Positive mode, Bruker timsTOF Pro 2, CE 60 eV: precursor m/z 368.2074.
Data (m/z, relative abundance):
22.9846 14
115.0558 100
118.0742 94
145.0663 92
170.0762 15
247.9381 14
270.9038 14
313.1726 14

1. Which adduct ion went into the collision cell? [M+H]+
2. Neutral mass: 367.2008
3. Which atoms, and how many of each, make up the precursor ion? C20H26N5O2+
4. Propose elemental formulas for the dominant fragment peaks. 145.0663 C10H9O+, 115.0558 C9H7+
5. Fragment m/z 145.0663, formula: C10H9O+
6. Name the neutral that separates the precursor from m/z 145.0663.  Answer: C10H17N5O
7. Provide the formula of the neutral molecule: C20H25N5O2
8. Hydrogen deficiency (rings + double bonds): 11
9. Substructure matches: amide; tertiary amine; aniline nitrogen; benzene ring; pyrrolidine; pyrimidine
10. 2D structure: CN(Cc1cc(=O)[nH]c(N)n1)C1CCN(C(=O)c2ccc3c(c2)CCC3)C1
